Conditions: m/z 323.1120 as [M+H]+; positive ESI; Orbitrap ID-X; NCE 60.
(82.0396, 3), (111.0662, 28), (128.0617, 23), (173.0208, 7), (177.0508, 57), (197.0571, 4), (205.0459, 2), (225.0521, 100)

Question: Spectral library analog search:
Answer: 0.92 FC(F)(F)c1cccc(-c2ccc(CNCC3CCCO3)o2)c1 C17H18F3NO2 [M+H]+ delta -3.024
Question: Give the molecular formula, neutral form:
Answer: C15H13F3N4O
Question: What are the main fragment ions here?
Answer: 225.0521 C12H8F3O+; 197.0571 C11H8F3+; 177.0508 C11H7F2+; 111.0662 C4H7N4+; 82.0396 C3H4N3+
Question: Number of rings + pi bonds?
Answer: 10
Question: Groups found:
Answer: benzene ring; furan; trifluoromethyl
Question: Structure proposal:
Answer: Cc1nc(NCc2ccc(-c3cccc(C(F)(F)F)c3)o2)n[nH]1
